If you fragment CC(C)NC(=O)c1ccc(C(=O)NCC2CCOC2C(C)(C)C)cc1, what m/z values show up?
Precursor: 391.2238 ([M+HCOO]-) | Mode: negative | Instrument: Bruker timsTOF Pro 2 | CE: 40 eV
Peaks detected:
strong (>30%): 162.093 [C10H12NO-] 345.219 [C20H29N2O3-]
medium (5-30%): 205.098 [C11H13N2O2-] 260.166 [C16H22NO2-]
